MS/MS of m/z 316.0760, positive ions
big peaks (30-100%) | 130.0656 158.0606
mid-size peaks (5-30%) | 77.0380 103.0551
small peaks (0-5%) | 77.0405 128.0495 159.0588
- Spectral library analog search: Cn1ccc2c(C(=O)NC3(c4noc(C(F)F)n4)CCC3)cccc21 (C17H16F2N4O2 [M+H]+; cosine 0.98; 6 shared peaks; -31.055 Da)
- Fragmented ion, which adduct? [M+H]+
- Exact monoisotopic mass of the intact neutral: 315.0678
- Possible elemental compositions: C15H13N3O3S (+3.1 ppm), C10H14ClN7OS (+5.8 ppm), C17H11F2NO3 (-6.3 ppm), C9H13ClF3N5O2 (-7.2 ppm), C14H12F3NO4 (-9.9 ppm); 62 CHNOPSFCl formulas within 10 ppm
- Give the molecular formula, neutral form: C15H13N3O3S
- Note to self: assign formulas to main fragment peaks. 158.0606 C10H8NO+; 130.0656 C9H8N+; 128.0495 C9H6N+; 77.0380 C6H5+
- Diagnostic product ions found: 77.0380 = phenyl
- What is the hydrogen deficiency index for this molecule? 11
- Connectivity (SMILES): n1(C)ccc2c(C(=O)NCc3nc(C(=O)O)cs3)cccc21
- Which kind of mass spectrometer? Bruker timsTOF Pro 2
- Energy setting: 20/40/60 eV combined
- Collision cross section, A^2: 172.2
